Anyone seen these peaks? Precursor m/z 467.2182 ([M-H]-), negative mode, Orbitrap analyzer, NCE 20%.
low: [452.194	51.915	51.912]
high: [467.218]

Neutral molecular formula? C27H28N6O2
Output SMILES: COc1ccc(-c2nc3ccc(-c4nc5ccc(N6CCN(C)CC6)cc5[nH]4)cc3[nH]2)cc1OC
